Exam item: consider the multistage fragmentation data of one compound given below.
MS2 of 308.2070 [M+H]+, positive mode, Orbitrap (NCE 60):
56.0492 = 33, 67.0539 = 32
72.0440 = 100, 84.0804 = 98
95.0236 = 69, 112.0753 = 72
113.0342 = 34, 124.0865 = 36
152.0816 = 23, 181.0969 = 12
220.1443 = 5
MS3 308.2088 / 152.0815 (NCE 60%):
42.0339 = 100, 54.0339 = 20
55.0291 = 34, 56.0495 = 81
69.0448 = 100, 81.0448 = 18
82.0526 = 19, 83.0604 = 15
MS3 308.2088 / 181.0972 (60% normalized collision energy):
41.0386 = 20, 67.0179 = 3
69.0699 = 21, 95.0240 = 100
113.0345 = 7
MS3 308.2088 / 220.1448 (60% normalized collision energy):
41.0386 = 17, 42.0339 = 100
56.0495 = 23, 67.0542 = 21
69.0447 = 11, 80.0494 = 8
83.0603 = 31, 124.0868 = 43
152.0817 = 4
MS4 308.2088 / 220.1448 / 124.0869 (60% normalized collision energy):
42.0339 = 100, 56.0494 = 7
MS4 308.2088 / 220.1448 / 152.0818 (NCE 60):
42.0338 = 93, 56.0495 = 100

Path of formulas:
C15H26N5O2+, minus C8H16N2O gives C7H10N3O+
C15H26N5O2+, minus C6H13N3 gives C9H13N2O2+
C15H26N5O2+, minus C3H8N2O gives C12H18N3O+, minus C6H8O gives C6H10N3+
C15H26N5O2+, minus C3H8N2O gives C12H18N3O+, minus C5H8 gives C7H10N3O+
formula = C15H25N5O2
smiles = CCc1nn(C)cc1NC(=O)C1CCN(C(=O)N(C)C)CC1
